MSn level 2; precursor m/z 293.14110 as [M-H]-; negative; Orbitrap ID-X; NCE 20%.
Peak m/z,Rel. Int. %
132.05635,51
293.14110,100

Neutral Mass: 294.1481
Formula: C17H18N4O
Precursor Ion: C17H17N4O-
Fragments: 132.05635 C7H6N3-
Smiles: CC(CNC(=O)Nc1ccc2[nH]ncc2c1)c1ccccc1
